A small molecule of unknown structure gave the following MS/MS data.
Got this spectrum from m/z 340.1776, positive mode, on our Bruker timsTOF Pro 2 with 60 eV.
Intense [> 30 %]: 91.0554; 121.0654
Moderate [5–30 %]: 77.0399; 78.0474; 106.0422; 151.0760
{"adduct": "[M+H]+", "formula": "C18H21N5O2", "smiles": "COc1ccc(CN(c2ncnc3c2cnn3C)C2CC2)c(OC)c1"}
